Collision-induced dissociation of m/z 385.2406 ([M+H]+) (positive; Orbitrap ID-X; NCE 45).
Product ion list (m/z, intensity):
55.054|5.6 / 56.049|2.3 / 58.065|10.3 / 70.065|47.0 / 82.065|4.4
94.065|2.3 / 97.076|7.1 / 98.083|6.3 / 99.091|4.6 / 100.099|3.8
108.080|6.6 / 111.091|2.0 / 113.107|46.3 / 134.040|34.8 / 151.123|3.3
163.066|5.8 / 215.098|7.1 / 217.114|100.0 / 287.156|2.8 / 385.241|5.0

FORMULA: C22H29FN4O
SMILES: C(C#CCOC1CCN(Cc2ccc(C#N)cc2F)CC1)N1CCN(C)CC1
